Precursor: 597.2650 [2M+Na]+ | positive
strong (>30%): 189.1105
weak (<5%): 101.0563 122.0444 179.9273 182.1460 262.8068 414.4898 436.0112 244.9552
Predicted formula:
C14H17N5O2
Precursor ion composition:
C28H34N10NaO4+
Proposed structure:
O=C(NCCc1nnc2n1CCCC2)c1ncccc1O
Compound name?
3-hydroxy-N-(2-{5H,6H,7H,8H-[1,2,4]triazolo[4,3-a]pyridin-3-yl}ethyl)pyridine-2-carboxamide
Which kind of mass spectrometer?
Bruker timsTOF Pro 2
CE:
60 eV
CCS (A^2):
201.9
